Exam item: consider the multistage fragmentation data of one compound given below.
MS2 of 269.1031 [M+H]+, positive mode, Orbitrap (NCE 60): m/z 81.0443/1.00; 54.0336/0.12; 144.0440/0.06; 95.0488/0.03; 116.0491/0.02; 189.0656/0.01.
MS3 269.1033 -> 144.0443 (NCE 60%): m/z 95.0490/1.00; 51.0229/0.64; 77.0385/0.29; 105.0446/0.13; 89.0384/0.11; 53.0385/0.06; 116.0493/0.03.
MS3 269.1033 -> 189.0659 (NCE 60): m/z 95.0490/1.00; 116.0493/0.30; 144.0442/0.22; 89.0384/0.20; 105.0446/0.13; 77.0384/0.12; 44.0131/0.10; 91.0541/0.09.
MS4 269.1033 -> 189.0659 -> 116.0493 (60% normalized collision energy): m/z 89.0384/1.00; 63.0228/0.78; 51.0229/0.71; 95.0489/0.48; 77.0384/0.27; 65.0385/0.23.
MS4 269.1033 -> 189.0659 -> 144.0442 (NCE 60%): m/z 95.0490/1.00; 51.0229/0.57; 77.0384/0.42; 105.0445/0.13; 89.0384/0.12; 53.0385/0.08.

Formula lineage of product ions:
C14H13N4O2+ -(C5H7N3O)-> C9H6NO+
C14H13N4O2+ -(C4H4N2)-> C10H9N2O2+ -(C2H3NO2)-> C8H6N+
C14H13N4O2+ -(C4H4N2)-> C10H9N2O2+ -(CH3NO)-> C9H6NO+
formula: C14H12N4O2
smiles: O=C(NCc1cnc[nH]1)c1cc(-c2ccccc2)no1
